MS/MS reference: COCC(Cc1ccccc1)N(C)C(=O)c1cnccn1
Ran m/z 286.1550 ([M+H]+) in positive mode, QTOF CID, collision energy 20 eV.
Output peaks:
strong (>30%): 117.0707 254.1291
medium (5-30%): 91.0550 120.0566 138.0671
CCS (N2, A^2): 162.3
